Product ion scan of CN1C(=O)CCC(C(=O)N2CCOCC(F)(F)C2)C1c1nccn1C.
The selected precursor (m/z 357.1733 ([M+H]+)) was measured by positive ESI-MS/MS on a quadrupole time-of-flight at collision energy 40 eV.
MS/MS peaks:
strong (>30%): 161.072 164.052 189.067 220.109
medium (5-30%): 96.068 120.026 133.077 135.092 138.055 163.086 192.114 326.132
